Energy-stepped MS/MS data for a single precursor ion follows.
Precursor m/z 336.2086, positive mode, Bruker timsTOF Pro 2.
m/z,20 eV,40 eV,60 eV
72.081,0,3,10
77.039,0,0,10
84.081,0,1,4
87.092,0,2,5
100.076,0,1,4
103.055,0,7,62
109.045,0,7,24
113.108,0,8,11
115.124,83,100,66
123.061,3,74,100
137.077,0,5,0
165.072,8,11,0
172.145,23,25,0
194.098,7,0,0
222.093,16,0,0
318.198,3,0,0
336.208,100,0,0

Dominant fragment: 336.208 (C18H27FN3O2+) at low energy, 123.061 (C8H8F+) at high energy.
- Which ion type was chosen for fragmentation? [M+H]+
- Anyone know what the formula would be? C18H26FN3O2
- Resolved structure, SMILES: CCN1CCN(C(=O)CNC(=O)CC(C)c2ccccc2F)CC1
- Identity: N-[2-(4-ethylpiperazin-1-yl)-2-oxoethyl]-3-(2-fluorophenyl)butanamide
